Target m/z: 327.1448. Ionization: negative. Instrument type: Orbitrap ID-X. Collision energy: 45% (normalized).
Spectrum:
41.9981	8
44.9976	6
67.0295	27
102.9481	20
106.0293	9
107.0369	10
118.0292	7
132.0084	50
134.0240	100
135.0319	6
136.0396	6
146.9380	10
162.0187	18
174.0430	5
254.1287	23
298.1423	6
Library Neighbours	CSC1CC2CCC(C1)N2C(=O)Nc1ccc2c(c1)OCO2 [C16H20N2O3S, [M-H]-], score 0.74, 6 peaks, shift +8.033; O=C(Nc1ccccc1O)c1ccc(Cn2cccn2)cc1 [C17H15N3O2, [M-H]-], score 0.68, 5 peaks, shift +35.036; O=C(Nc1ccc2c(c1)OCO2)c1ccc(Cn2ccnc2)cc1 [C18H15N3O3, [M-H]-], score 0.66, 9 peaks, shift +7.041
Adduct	[M-H]-
Candidate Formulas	C13H25FO8 (-3.9 ppm), C14H30Cl2N2S (+4.3 ppm), C17H20N4O3 (-4.5 ppm); 25 CHNOPSFCl formulas within 5 ppm
Formula	C17H20N4O3
Precursor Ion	C17H19N4O3-
Smiles	O=C(Nc1ccc2c(c1)OCO2)N1CCC(Cn2cccn2)CC1
